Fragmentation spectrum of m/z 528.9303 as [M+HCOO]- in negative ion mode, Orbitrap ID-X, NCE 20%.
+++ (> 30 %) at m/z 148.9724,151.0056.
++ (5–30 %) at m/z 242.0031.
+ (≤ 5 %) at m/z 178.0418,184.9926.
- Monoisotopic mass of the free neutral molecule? 483.9318
- What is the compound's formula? C18H14BrClN2O3S2
- Which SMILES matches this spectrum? O=C(N=C1SC2CS(=O)(=O)CC2N1c1ccc(Cl)cc1)c1ccc(Br)cc1
- What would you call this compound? 4-bromo-N-(3-(4-chlorophenyl)-5,5-dioxidotetrahydrothieno[3,4-d][1,3]thiazol-2(3H)-ylidene)benzamide
